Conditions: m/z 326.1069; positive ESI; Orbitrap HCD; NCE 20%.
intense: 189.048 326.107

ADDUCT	[M+H]+
CANDIDATE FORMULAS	C16H15N5OS (-0.3 ppm), C10H14F3N5O4 (-0.5 ppm), C15H17ClFN3O2 (+0.9 ppm), C17H21Cl2NO (-1.2 ppm), C13H16FN5O2S (-3.8 ppm); 29 CHNOPSFCl formulas within 5 ppm
FORMULA	C16H15N5OS
PRECURSOR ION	C16H16N5OS+
SMILES	Cc1cnc(C(=O)NCCc2nc(-c3ccccn3)cs2)cn1
